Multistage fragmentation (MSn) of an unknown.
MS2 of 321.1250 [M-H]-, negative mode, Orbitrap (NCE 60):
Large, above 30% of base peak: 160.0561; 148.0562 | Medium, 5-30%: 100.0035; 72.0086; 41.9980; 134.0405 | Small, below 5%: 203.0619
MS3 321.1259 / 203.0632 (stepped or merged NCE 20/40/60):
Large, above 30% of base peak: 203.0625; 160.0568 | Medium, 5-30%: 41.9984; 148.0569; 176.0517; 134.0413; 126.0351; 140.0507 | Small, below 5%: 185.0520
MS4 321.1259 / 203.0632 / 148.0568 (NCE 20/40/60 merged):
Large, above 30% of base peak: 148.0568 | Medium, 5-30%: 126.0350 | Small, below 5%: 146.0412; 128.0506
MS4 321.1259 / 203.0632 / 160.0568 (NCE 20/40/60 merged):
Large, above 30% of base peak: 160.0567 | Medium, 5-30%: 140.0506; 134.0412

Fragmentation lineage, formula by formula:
C16H18FN2O4-, minus C5H10O3 gives C11H8FN2O-, minus C2HNO gives C9H7FN-
C16H18FN2O4-, minus C5H10O3 gives C11H8FN2O-, minus CHNO gives C10H7FN-
{"formula": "C16H19FN2O4", "smiles": "c1[nH]c2ccc(F)cc2c1CC(NC(=O)OC(C)(C)C)C(=O)O"}
